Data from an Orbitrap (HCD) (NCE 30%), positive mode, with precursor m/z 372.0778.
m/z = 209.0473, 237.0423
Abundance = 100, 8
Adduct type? [M+H]+
Formulas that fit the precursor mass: C15H18ClN3O4S (-0.4 ppm), C18H14ClF4NO (+1.4 ppm), C11H16F2N3O7P (+3.0 ppm), C16H19ClNO5P (+4.3 ppm), C15H21Cl2F2NOS (+4.4 ppm); 74 CHNOPSFCl formulas within 5 ppm
Give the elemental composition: C15H18ClN3O4S
Unsaturation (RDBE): 8
Deduced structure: O=C(CN1CCN(c2cccc(Cl)c2)C1=O)NC1CCS(=O)(=O)C1
